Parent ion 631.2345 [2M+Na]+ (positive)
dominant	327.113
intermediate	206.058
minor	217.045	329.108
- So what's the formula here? C16H17FN2O3
- Which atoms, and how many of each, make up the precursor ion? C32H34F2N4NaO6+
- Which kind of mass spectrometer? Bruker timsTOF Pro 2
- Collision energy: 40 eV
- Collision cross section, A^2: 246.3
